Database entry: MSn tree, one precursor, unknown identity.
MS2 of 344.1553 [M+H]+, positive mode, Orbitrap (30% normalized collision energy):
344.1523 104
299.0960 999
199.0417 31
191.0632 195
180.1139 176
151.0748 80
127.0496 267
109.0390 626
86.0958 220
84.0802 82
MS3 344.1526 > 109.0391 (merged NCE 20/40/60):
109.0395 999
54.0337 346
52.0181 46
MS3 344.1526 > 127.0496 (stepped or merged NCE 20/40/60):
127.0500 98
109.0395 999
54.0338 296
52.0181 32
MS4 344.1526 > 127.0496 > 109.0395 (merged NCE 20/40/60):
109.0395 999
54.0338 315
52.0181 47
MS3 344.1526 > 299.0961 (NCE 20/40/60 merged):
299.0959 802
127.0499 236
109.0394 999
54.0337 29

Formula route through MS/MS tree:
C17H22N5OS+ -(C12H17N3S)-> C5H5N2O+
C17H22N5OS+ -(C2H7N)-> C15H15N4OS+
Formula	C17H21N5OS
Smiles	c12ccccc1sc(N(CCCN(C)C)C(=O)c1ccn(C)n1)n2
